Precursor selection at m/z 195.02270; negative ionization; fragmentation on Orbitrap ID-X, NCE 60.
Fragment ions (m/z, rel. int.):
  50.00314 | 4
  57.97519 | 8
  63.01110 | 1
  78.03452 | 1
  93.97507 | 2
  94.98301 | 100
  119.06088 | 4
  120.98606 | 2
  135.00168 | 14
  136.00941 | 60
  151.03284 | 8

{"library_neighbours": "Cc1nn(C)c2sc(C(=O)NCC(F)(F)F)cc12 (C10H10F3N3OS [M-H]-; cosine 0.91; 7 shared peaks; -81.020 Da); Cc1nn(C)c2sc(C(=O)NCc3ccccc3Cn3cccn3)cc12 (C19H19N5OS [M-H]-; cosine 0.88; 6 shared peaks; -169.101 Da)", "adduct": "[M-H]-", "neutral_mass": "196.0306", "formula": "C8H8N2O2S", "fragments": "151.03284 C7H7N2S-, 136.00941 C6H4N2S-, 135.00168 C6H3N2S-", "smiles": "O=C(O)c1cc2c(C)nn(C)c2s1", "name": "1,3-dimethyl-1H-thieno[2,3-c]pyrazole-5-carboxylic acid"}
